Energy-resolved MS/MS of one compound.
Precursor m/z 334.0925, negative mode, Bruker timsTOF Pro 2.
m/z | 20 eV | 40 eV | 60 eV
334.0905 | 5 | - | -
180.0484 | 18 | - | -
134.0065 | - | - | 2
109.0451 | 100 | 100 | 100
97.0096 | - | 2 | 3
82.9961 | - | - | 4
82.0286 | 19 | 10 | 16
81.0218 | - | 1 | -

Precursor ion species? [M-H]-
Fragment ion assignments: 180.0484 C9H10NOS-; 109.0451 C7H6F-; 82.0286 C4H4NO-
From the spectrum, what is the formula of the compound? C17H18FNO3S
Enter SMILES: O=C(O)c1sccc1CN1CCC(O)(Cc2ccc(F)cc2)C1
